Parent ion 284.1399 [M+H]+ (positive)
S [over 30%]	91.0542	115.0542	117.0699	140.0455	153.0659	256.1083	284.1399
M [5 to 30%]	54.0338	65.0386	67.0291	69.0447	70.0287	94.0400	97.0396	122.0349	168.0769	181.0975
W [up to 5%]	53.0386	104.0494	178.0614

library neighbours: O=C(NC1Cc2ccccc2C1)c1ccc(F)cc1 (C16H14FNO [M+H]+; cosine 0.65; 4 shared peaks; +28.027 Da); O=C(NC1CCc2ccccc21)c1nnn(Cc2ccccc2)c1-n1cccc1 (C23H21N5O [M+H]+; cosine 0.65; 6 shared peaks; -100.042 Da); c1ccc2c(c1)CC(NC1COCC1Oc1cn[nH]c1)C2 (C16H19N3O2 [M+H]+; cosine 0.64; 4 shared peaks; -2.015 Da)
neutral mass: 283.1321
candidate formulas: C16H17N3O2 (+1.9 ppm), C14H22NO3P (-3.9 ppm), C8H21N5O4S (+4.2 ppm); 12 CHNOPSFCl formulas within 5 ppm
formula: C16H17N3O2
precursor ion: C16H18N3O2+
neutral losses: C2H4 (ethylene) to 256.1083
smiles: CCOC(=O)c1cnc(NC2(c3ccccc3)CC2)nc1
instrument: Orbitrap ID-X, MSn scans merged into one pseudo-MS2
collision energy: NCE 20/30/40/60 merged
